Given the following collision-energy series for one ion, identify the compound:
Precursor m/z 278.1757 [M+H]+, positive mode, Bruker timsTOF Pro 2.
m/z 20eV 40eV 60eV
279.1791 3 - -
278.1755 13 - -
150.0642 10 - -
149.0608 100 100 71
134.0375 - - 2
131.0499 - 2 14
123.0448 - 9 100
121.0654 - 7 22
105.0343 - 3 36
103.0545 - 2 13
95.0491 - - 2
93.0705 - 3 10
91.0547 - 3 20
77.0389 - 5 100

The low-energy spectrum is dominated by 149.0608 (C9H9O2+), the high-energy spectrum by 77.0389 (C6H5+).
1. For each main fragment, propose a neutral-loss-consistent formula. 149.0608 C9H9O2+, 131.0499 C9H7O+, 123.0448 C7H7O2+, 121.0654 C8H9O+, 105.0343 C7H5O+, 103.0545 C8H7+, 93.0705 C7H9+, 91.0547 C7H7+
2. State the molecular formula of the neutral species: C16H23NO3
3. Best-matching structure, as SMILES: CC(O)C1CCCCN1Cc1ccc2c(c1)OCCO2
